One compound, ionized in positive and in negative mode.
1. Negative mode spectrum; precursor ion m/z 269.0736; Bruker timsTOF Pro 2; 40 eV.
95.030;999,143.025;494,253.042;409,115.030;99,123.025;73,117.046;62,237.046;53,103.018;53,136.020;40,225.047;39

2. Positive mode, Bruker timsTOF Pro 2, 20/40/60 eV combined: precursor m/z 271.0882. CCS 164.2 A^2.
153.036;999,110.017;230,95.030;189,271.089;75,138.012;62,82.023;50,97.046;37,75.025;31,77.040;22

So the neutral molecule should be 270.0809 from 269.0736 as [M-H]-; 270.0809 from 271.0882 as [M+H]+.
Formula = C15H11FN2O2
Fragments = from the [M+H]+ precursor, 153.036 C8H6FO2+; 138.012 C7H3FO2+; 110.017 C6H3FO+; 95.030 C6H4F+; 82.023 C5H3F+
Smiles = COc1ccc(F)cc1C(=O)Nc1ccc(C#N)cc1
